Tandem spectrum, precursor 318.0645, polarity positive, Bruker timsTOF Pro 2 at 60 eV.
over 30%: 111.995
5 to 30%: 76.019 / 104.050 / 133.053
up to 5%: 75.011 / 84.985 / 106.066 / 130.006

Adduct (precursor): [M+H]+
What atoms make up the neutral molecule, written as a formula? C15H12ClN3O3
Give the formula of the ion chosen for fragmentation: C15H13ClN3O3+
Any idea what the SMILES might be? NC(=O)C1CN(C(=O)c2cc(Cl)ccn2)c2ccccc2O1
Name: 4-(4-chloropyridine-2-carbonyl)-3,4-dihydro-2H-1,4-benzoxazine-2-carboxamide
